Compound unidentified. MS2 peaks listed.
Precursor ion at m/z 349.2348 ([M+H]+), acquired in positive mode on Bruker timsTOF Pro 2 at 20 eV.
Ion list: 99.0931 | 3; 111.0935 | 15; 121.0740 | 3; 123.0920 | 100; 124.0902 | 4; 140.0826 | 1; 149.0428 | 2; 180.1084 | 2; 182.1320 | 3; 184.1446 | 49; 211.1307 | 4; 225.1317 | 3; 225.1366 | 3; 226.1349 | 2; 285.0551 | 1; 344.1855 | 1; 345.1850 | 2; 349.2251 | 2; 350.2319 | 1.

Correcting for [M+H]+, the parent compound comes out at 349.2348 - 1.0073 = 348.2275 Da.
For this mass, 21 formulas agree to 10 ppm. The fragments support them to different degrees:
C17H28N6O2 +0.4 ppm, 42%
C12H29ClN10 +2.9 ppm, 40%
C15H27F3N6 +7.4 ppm, 42%
C14H32N6O2S -9.3 ppm, 44%
C12H26F2N10 -10.0 ppm, 42%
NOTE: C17H28N6O2 and C14H32N6O2S tie on coverage -> reporting C17H28N6O2 (+0.4 ppm, RDBE 7)
Peak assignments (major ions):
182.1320 C9H16N3O+, loss of C8H13N3O
123.0920 C7H11N2+, loss of C10H18N4O2
111.0935 C6H11N2+, loss of C11H18N4O2
99.0931 C5H11N2+, loss of C12H18N4O2
Which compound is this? 4-[(cyclopropylcarbamoyl)methyl]-N-[(3-ethyl-1-methyl-1H-pyrazol-4-yl)methyl]piperazine-1-carboxamide, C17H28N6O2, SMILES CCc1nn(C)cc1CNC(=O)N1CCN(CC(=O)NC2CC2)CC1.
